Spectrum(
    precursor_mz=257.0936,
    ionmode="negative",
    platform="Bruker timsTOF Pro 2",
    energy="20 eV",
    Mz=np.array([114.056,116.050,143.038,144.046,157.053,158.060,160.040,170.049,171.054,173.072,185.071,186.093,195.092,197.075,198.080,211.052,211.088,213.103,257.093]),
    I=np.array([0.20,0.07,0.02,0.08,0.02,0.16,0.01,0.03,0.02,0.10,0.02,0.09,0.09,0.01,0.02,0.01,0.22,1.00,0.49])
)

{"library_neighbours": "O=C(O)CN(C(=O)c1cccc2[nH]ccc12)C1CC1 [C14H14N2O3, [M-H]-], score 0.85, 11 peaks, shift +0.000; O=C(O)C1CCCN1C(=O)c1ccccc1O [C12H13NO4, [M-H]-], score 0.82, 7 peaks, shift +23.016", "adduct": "[M-H]-", "formula": "C14H14N2O3", "neutral_losses": "CO2 (carbon dioxide) to 213.103; CH2O2 (formic acid (or H2O + CO)) to 211.088", "groups": "carboxylic acid; amide; benzene ring; indole", "smiles": "O=C(O)CN(C(=O)c1ccc2[nH]ccc2c1)C1CC1"}
